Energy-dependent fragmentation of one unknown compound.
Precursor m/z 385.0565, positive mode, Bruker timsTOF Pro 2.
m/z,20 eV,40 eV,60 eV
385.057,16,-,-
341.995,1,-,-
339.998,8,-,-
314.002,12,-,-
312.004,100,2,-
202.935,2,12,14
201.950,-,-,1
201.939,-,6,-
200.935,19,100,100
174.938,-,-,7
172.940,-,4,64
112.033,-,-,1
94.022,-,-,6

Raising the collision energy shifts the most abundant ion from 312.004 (C13H12BrFNO2+) to 200.935 (C7H3BrFO+).
Question: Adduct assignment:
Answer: [M+H]+
Question: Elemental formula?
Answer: C16H18BrFN2O3
Question: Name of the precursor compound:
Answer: (3aS,6aS)-4-(2-bromo-5-fluorobenzoyl)-N,N-dimethyl-hexahydro-2H-furo[3,2-b]pyrrole-5-carboxamide
Question: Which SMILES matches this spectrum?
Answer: CN(C)C(=O)C1CC2OCCC2N1C(=O)c1cc(F)ccc1Br
